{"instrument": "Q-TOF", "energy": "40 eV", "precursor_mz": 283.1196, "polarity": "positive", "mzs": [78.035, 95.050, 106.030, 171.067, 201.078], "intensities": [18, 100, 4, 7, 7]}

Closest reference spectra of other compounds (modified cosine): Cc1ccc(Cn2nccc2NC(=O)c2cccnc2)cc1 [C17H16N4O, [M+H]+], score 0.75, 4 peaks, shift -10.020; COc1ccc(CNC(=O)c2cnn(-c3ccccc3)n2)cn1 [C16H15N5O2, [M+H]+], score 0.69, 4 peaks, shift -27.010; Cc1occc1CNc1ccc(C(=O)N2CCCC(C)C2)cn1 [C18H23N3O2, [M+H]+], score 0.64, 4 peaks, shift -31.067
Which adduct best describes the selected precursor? [M+H]+
neutral_monoisotopic_mass: 282.1117
Which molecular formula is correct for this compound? C15H14N4O2
Write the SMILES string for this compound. Cc1ccc(Cn2nccc2NC(=O)c2ccccn2)o1
Identified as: N-{1-[(5-methylfuran-2-yl)methyl]-1H-pyrazol-5-yl}pyridine-2-carboxamide
